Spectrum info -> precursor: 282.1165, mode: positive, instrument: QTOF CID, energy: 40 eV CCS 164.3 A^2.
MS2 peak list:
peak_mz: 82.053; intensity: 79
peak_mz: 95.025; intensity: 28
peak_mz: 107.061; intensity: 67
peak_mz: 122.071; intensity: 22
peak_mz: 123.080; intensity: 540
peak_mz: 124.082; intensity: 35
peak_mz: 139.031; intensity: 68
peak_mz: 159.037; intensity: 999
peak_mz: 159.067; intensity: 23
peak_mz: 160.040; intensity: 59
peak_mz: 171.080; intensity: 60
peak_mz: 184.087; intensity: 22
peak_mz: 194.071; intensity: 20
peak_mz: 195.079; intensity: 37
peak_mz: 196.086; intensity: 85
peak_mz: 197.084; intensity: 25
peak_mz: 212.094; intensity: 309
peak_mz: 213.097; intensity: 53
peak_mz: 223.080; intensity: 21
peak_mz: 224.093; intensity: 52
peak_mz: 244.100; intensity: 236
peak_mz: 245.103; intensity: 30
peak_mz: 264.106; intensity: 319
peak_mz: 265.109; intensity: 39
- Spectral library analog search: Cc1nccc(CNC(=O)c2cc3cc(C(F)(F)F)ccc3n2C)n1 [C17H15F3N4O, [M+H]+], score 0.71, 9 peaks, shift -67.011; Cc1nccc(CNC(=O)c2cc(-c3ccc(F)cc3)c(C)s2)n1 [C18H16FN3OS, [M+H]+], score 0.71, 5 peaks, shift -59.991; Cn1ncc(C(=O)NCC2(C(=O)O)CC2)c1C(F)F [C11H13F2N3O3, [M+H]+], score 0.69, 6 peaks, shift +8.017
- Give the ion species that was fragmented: [M+H]+
- Formula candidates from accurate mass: C7H19N7OS2 (-0.1 ppm), C12H13F2N5O (+1.4 ppm), C9H20ClN5OS (+5.4 ppm), C12H16FN5S (-6.5 ppm), C7H16FN7O2S (+7.8 ppm); 19 CHNOPSFCl formulas within 10 ppm
- What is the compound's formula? C12H13F2N5O
- Which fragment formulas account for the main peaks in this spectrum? 264.106 C12H12F2N5+, 212.094 C11H10N5+, 159.037 C6H5F2N2O+
- What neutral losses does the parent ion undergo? H2O (water) to 264.106
- SMILES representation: Cc1nccc(CNC(=O)c2ccn(CC(F)F)n2)n1
